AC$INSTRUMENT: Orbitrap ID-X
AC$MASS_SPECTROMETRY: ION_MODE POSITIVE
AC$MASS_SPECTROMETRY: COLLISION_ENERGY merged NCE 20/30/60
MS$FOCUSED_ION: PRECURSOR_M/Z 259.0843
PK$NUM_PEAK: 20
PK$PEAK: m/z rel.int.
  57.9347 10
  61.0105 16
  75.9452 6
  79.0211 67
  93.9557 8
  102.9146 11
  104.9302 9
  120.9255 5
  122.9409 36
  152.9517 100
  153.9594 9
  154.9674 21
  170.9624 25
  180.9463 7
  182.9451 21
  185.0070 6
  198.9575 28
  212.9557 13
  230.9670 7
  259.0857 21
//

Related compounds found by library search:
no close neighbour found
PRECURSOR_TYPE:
[M+Na]+
Formula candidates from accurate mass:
C15H12N2O (+0.5 ppm), C7H14ClFN6 (-0.7 ppm), C12H13FN2O2 (-4.3 ppm); 5 CHNOPSFCl formulas within 5 ppm
Top-ranked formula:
C15H12N2O
